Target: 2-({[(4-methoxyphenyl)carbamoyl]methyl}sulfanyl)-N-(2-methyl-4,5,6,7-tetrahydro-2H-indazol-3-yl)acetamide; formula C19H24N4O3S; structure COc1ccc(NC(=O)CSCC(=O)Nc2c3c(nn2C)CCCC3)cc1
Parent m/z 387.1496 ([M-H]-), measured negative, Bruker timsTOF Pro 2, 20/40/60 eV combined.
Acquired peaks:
135.080 13
146.025 20
150.104 47
179.005 11
194.028 34
222.070 100
353.161 47
387.148 69
Ion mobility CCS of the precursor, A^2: 195.6
